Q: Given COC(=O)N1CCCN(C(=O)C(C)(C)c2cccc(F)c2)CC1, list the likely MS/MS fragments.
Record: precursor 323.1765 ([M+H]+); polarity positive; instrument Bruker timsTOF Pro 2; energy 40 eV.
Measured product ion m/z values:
strong (>30%)	137.0764 109.0450
medium (5-30%)	127.0868
weak (<5%)	99.0918 99.0553 159.1131 97.0444 116.0705
Collision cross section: 169.2
